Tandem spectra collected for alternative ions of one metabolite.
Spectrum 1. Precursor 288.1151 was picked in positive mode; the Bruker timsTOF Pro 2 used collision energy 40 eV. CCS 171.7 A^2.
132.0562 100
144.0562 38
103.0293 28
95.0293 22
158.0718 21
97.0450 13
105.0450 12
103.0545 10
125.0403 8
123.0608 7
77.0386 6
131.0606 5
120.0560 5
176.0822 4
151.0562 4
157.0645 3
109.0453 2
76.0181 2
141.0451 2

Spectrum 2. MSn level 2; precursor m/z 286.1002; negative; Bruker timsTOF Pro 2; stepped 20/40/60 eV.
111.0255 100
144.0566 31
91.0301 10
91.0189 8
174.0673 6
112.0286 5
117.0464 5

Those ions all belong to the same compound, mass 287.1078 from 288.1151 as [M+H]+; 287.1075 from 286.1002 as [M-H]-.
Formula: C15H14FN3O2
Fragments: from the [M-H]- precursor, 174.0673 C9H8N3O-, 144.0566 C8H6N3-, 111.0255 C6H4FO-, 91.0301 C5H3N2-, 91.0189 C6H3O-
Smiles: c1cc(NCC(O)COc2ccc(F)cc2)ncc1C#N
